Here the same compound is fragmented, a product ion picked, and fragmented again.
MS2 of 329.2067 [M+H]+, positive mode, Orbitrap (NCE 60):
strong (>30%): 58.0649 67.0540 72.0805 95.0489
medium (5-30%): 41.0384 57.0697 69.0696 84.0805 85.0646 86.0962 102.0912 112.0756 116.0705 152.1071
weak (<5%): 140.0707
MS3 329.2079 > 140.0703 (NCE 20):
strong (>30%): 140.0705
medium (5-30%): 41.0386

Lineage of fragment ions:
C16H29N2O5+ -(C9H19NO3)-> C7H10NO2+
FORMULA: C16H28N2O5
SMILES: CC(C)(C)OC(=O)NC(CCC)C(OC(C)=O)C(=O)NC1CC1
